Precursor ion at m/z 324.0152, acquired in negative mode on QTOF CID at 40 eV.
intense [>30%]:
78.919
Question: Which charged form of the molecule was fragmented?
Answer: [M-H]-
Question: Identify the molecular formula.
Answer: C13H13BrFN3O
Question: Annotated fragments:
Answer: 78.919 Br-
Question: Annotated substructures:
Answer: amide, benzene ring, aryl bromide
Question: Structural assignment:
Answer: CC(C)(CF)NC(=O)c1cc(Br)c2nccnc2c1
